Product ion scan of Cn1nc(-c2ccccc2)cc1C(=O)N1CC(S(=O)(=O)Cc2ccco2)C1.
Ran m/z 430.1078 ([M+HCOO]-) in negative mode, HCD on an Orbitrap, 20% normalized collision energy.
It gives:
peak_mz: 44.9977 63.9619 144.9957 242.0925 304.0752 320.1396 384.1015
Int.: 144 157 121 88 999 38 125
ion: - [O2S-] - - [C14H14N3O3S-] - [C19H18N3O4S-]
